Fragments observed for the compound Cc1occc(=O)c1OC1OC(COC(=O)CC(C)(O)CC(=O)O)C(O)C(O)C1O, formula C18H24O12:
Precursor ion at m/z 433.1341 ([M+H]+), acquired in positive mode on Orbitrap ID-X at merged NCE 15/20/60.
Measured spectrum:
(127.0386, 100)(C6H7O3+) (145.0494, 7)(C6H9O4+) (99.0438, 6)(C5H7O2+) (85.0281, 6)(C4H5O2+) (81.0332, 4)(C5H5O+) (97.0281, 4)(C5H5O2+) (433.1346, 3)(C18H25O12+) (103.0387, 3)(C4H7O3+) (69.0332, 3)(C4H5O+) (163.0599, 3)(C6H11O5+) (43.0178, 3)(C2H3O+) (271.0813, 3)(C12H15O7+)
